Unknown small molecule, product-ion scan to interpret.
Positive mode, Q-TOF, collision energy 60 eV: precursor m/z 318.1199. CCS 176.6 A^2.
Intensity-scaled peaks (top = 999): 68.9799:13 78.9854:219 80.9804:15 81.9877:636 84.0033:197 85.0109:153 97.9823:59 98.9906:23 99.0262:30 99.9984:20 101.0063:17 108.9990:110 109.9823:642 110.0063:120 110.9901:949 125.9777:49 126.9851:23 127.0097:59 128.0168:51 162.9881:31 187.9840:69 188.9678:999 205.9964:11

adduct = [M+H]+
neutral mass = 317.1119
precursor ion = C14H24NO3S2+
fragments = 188.9678 C6H5O3S2+; 187.9840 C6H6NO2S2+; 110.9901 C5H3OS+; 109.9823 C5H2OS+; 85.0109 C4H5S+; 84.0033 C4H4S+; 81.9877 C4H2S+; 78.9854 CH3O2S+
formula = C14H23NO3S2
rdbe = 4
groups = amide; thiophene
smiles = CCC(C)N(C(=O)c1cc(S(C)(=O)=O)cs1)C(C)CC
